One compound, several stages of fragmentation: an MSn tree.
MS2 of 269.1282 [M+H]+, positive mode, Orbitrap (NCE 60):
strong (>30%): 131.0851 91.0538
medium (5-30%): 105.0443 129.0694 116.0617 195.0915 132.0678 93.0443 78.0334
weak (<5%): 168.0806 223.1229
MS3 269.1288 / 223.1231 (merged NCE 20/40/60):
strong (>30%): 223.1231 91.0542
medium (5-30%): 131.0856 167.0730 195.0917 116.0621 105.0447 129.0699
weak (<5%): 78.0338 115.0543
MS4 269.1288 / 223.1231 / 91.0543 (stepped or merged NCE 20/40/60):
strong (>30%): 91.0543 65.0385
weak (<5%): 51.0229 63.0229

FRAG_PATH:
C16H17N2O2+, minus CH2O2 gives C15H15N2+, minus C8H8N2 gives C7H7+
Neutral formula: C16H16N2O2
Deduced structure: O=C(O)c1cccc(N2CCC(c3ccccc3)C2)n1
